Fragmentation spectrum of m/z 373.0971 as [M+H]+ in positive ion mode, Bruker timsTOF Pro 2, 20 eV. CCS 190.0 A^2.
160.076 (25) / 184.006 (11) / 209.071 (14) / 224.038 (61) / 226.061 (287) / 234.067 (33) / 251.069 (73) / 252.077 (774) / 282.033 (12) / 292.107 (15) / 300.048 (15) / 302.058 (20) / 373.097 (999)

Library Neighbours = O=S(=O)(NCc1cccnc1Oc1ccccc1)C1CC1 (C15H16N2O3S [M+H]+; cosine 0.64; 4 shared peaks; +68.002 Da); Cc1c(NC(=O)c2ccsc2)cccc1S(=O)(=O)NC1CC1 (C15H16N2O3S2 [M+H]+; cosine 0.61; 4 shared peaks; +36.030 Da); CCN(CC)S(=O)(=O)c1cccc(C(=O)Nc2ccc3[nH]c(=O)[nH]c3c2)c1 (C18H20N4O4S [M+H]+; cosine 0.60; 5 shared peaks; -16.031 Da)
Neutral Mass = 372.0892
Candidate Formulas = C17H16N4O4S (+1.6 ppm), C13H16N4O9 (-5.1 ppm), C10H18F6N4S2 (+5.7 ppm); 149 CHNOPSFCl formulas within 10 ppm
Formula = C17H16N4O4S
Fragments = 252.077 C14H10N3O2+; 234.067 C14H8N3O+; 224.038 C10H10NO3S+
Name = 3-(cyclopropylsulfamoyl)-N-(2-oxo-2,3-dihydro-1H-1,3-benzodiazol-5-yl)benzamide
Smiles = O=C(Nc1ccc2[nH]c(=O)[nH]c2c1)c1cccc(S(=O)(=O)NC2CC2)c1
